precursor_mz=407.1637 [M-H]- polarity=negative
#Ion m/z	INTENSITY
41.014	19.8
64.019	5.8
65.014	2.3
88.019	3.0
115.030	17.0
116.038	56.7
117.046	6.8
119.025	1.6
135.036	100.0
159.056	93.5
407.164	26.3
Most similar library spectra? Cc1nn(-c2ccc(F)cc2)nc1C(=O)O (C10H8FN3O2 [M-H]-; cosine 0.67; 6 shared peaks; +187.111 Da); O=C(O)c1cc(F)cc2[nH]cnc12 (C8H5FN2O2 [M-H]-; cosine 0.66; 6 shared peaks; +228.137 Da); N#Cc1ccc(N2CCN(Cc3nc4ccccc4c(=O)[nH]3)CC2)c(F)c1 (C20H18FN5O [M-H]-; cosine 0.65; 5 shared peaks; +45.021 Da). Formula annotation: C21H21FN6O2. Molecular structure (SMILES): c1c(Nc2nc(Nc3cccc(F)c3)nc(N3CCOCC3)n2)cccc1C(C)=O. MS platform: Orbitrap ID-X, MSn scans merged into one pseudo-MS2. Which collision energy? merged NCE 20/40/45/60.
